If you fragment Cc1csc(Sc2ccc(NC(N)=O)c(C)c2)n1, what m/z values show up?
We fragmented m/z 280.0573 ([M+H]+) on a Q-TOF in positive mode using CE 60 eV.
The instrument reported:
{138.038 ... 52 / 129.978 ... 22 / 106.065 ... 1000 / 104.050 ... 70 / 94.065 ... 55 / 93.057 ... 42 / 91.054 ... 27 / 90.046 ... 40 / 89.038 ... 32 / 86.006 ... 483 / 79.054 ... 44 / 77.038 ... 84 / 70.995 ... 28}
CCS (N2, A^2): 162.9
